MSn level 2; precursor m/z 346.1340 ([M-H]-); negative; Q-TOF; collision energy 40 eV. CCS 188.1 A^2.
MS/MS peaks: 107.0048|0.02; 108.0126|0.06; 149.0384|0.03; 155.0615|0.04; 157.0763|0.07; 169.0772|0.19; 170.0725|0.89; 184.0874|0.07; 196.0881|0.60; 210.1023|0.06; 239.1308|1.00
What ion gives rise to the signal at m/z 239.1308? C14H15N4-. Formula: C16H21N5O2S. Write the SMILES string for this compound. CCNS(=O)(=O)N1CCN(c2ccnc(-c3ccccc3)n2)CC1. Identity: N-ethyl-4-(2-phenylpyrimidin-4-yl)piperazine-1-sulfonamide.
